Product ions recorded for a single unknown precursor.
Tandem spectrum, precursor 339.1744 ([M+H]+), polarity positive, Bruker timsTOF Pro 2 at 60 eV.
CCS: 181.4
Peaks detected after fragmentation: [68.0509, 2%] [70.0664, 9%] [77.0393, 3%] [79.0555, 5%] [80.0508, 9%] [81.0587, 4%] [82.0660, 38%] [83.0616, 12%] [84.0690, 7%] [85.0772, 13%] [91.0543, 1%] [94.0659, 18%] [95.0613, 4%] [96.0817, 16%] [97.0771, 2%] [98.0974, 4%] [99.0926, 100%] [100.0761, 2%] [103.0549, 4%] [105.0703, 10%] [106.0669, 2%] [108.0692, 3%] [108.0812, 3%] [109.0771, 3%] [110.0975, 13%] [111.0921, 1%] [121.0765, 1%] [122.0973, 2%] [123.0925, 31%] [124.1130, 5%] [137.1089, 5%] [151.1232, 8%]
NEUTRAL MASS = 338.1664
FRAGMENTS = 123.0925 C7H11N2+, 99.0926 C5H11N2+, 82.0660 C5H8N+
FORMULA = C17H26N2O3S
RDBE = 6
GROUPS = alcohol, tertiary amine, sulfonamide, benzene ring, piperazine
SMILES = Cc1ccc(S(=O)(=O)N2CCN(CC3(O)CCC3)CC2)c(C)c1
